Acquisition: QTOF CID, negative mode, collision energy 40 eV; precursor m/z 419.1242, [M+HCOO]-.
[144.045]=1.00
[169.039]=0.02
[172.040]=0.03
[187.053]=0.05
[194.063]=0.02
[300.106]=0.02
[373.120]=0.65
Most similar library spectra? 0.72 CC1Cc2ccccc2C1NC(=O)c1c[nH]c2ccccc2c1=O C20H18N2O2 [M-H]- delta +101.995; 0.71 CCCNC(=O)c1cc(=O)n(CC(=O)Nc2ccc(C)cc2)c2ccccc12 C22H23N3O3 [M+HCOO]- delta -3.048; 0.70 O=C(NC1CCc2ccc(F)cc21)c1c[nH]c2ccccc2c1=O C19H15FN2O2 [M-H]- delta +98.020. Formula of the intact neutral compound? C22H18N2O4. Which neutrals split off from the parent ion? CH2O2 (formic acid from the adduct) to 373.120. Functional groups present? amide; methoxy; benzene ring; pyridine; furan. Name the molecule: N-[(furan-2-yl)(4-methoxyphenyl)methyl]-2-hydroxyquinoline-4-carboxamide. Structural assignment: c1cccc2nc(O)cc(C(=O)NC(c3ccc(OC)cc3)c3ccco3)c12.
